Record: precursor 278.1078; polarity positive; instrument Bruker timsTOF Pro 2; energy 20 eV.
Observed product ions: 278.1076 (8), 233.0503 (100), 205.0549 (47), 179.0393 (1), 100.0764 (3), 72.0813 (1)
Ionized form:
[M+H]+
What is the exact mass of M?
277.0997
What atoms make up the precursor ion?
C12H16N5OS+
Major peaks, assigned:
233.0503 C10H9N4OS+; 205.0549 C9H9N4S+
Give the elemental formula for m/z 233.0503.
C10H9N4OS+
What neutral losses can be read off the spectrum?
C2H7N (dimethylamine or ethylamine) to 233.0503
Give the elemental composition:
C12H15N5OS
Unsaturation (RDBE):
8
Can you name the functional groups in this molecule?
amide, thioether, pyridine
Elucidated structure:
CC(Sc1n[nH]c(-c2ccccn2)n1)C(=O)N(C)C
